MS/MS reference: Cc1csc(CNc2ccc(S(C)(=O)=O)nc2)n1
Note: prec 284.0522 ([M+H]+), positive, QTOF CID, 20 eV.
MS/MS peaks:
[95.0606,0.051] C5H7N2+
[100.0217,0.098] C4H6NS+
[110.0964,0.027]
[112.0218,1.000] C5H6NS+
[114.0176,0.046]
[185.0384,0.149] C7H9N2O2S+
[197.0382,0.022]
[250.0645,0.021]
[284.0523,0.561] C11H14N3O2S2+
Collision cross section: 165.6
